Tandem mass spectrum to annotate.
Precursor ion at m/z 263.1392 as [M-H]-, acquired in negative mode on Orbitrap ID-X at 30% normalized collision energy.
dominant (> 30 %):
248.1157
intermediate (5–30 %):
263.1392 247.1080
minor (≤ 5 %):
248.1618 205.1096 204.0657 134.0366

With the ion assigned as [M-H]-, the free molecule has mass 263.1392 + 1.0073 = 264.1465.
How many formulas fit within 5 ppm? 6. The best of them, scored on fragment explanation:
C9H21ClN6O -0.2 ppm, 1%
C7H17FN8O2 +2.4 ppm, 2%
C12H22F2N2S -2.6 ppm, 97%
C14H23ClF2 +3.2 ppm, 0%
C14H20N2O3 -3.5 ppm, 99%
Tied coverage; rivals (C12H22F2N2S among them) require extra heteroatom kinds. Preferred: C14H20N2O3, -3.5 ppm, RDBE 6.
Working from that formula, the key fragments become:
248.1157 C13H16N2O3-, loss of a methyl radical (CH3)
247.1080 C13H15N2O3-, loss of CH4
Give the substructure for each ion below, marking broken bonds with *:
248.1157 *Oc1cc(C=CC(=O)NCCCCN)ccc1O
247.1080 *Oc1cc(C=CC(=O)NCCCCN)ccc1O
The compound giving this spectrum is Feruloylputrescine, C14H20N2O3, SMILES COc1cc(C=CC(=O)NCCCCN)ccc1O.
Organism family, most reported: Solanaceae
